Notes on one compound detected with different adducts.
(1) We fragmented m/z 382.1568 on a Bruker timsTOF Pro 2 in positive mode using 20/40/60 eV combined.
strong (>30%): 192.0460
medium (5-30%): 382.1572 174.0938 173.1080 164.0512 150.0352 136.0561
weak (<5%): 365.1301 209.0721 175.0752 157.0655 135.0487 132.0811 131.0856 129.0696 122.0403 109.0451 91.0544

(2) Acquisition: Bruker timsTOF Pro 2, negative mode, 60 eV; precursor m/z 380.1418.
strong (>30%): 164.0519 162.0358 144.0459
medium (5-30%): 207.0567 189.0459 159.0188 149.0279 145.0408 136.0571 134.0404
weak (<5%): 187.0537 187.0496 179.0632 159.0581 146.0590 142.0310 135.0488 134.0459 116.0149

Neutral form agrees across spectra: 381.1495 from 382.1568 as [M+H]+, 381.1491 from 380.1418 as [M-H]-.
1. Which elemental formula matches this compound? C21H20FN3O3
2. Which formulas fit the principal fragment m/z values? from the [M+H]+ precursor, 192.0460 C10H7FNO2+, 164.0512 C9H7FNO+, 150.0352 C8H5FNO+, 136.0561 C8H7FN+
3. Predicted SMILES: c12cc(F)c(C(=O)NC3CCC(=O)NC3c3ccccc3)cc1CCC(=O)N2
4. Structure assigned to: rac-7-fluoro-2-oxo-N-[(2R,3S)-6-oxo-2-phenylpiperidin-3-yl]-1,2,3,4-tetrahydroquinoline-6-carboxamide
